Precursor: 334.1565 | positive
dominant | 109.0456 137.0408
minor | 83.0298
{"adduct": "[M+H]+", "formula": "C17H20FN3O3", "fragments": "137.0408 C8H6FO+; 109.0456 C7H6F+", "smiles": "Cc1c(F)cccc1C(=O)N1CCOC(c2nnc(C(C)C)o2)C1", "instrument": "Bruker timsTOF Pro 2", "collision_energy": "40 eV", "ccs": "175.5"}
